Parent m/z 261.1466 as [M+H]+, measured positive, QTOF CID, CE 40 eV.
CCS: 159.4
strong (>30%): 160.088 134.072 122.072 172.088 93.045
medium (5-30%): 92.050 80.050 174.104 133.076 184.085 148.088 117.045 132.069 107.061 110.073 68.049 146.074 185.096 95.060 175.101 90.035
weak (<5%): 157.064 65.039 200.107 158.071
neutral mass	260.1386
precursor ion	C12H17N6O+
fragments	160.088 C9H10N3+, 134.072 C7H8N3+, 122.072 C6H8N3+
formula	C12H16N6O
rdbe	8
groups	methoxy, aniline nitrogen, pyrrolidine, pyrimidine
smiles	COC1CN(c2nccc(C)n2)CC1c1c[nH]nn1
